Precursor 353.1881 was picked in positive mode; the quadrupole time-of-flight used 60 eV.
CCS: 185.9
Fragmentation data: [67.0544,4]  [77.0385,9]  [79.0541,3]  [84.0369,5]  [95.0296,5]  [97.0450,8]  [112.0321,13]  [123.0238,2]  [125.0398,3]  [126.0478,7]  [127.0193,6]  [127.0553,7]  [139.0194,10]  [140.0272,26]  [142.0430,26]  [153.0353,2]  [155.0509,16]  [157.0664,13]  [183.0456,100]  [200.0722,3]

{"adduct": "[M+H]+", "formula": "C18H25FN2O4", "smiles": "COc1cc(F)c(C(=O)NC2CCCC2N2CCC(O)C2)cc1OC", "name": "2-fluoro-N-[(1R,2S)-2-(3-hydroxypyrrolidin-1-yl)cyclopentyl]-4,5-dimethoxybenzamide"}
